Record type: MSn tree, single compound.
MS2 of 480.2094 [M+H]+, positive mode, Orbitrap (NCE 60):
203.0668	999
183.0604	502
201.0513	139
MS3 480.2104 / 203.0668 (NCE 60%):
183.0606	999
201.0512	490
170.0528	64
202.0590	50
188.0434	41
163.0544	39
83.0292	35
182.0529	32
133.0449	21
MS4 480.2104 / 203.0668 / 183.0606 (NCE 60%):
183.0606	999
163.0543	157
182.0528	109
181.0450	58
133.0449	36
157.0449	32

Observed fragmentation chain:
C27H28F2N3O3+, minus C14H19N3O3 gives C13H9F2+, minus FH gives C13H8F+
- Best-fit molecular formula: C27H27F2N3O3
- Top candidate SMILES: COC(=O)c1ccccc1NC(=O)CN1CCN(C(c2ccc(F)cc2)c2ccc(F)cc2)CC1
